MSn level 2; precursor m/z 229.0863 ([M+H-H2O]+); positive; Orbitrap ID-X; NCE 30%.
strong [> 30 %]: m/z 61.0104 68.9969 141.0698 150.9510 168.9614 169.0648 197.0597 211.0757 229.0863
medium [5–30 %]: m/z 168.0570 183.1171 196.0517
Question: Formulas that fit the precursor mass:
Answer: C6H16ClFN4O3 (+0.4 ppm), C14H14O4 (+1.5 ppm), C7H11F5N4 (-3.2 ppm); 8 CHNOPSFCl formulas within 5 ppm
Question: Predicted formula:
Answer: C14H14O4
Question: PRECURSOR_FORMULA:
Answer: C14H13O3+
Question: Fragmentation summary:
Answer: 211.0757 C14H11O2+, 197.0597 C13H9O2+, 169.0648 C12H9O+, 141.0698 C11H9+, 68.9969 C3HO2+
Question: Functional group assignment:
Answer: lactone; alcohol; methoxy; benzene ring
Question: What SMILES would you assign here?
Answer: COC1=CC(=O)OC(C=Cc2ccccc2)C1O
